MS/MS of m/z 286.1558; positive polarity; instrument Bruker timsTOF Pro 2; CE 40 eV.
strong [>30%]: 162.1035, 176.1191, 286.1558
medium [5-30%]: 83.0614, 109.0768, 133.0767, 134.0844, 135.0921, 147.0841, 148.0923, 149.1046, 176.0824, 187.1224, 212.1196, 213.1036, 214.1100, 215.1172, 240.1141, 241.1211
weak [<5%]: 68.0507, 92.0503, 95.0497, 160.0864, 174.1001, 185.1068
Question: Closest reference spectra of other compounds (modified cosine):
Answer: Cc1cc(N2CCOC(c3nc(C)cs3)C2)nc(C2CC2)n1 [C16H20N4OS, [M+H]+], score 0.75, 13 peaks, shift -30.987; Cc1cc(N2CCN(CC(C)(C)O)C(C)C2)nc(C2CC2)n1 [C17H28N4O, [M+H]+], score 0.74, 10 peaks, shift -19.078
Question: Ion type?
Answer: [M+H]+
Question: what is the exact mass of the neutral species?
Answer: 285.1477
Question: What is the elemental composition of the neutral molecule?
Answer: C16H19N3O2
Question: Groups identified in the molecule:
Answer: morpholine; furan; pyrimidine
Question: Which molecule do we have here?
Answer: 4-(2-cyclopropyl-6-methylpyrimidin-4-yl)-2-(furan-2-yl)morpholine
Question: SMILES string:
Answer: Cc1cc(N2CCOC(c3ccco3)C2)nc(C2CC2)n1
